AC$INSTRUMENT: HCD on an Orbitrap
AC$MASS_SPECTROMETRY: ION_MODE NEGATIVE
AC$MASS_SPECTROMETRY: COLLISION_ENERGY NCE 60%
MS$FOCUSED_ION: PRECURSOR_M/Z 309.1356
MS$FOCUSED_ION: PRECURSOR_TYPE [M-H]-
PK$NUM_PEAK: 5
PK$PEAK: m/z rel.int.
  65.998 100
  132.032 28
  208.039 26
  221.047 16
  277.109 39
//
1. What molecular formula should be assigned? C17H18N4O2
2. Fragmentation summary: 277.109 C16H13N4O-; 221.047 C12H5N4O-; 208.039 C11H4N4O-; 65.998 C3NO-
3. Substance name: methyl cyano[3-(1-piperidinyl)-2-quinoxalinyl]acetate
4. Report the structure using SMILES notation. COC(=O)C(C#N)c1nc2ccccc2nc1N1CCCCC1
